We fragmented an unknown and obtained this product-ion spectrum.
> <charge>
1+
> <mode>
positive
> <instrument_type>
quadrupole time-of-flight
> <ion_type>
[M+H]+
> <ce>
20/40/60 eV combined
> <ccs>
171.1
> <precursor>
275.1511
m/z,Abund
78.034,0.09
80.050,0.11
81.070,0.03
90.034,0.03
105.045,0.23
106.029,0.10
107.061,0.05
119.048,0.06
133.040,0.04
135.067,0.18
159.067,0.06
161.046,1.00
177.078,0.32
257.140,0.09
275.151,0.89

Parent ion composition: C14H19N4O2+. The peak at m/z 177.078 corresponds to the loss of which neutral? C6H10O. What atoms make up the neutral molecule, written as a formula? C14H18N4O2. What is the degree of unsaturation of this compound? 8. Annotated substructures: amide; alcohol; benzene ring. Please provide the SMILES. O=C(CC1(O)CCCCC1)Nc1ccc2[nH]nnc2c1. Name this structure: N-(1H-1,2,3-benzotriazol-5-yl)-2-(1-hydroxycyclohexyl)acetamide.
